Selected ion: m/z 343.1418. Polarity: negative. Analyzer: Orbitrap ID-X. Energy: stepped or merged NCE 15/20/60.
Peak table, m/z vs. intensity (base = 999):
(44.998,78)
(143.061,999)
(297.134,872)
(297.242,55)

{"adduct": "[M+HCOO]-", "precursor_ion": "C17H19N4O4-", "fragments": "297.134 C16H17N4O2-, 143.061 C9H7N2-", "formula": "C16H18N4O2", "rdbe": "10", "smiles": "O=C(NCC(=O)N1CCCC1)Nc1ccc2cnccc2c1"}
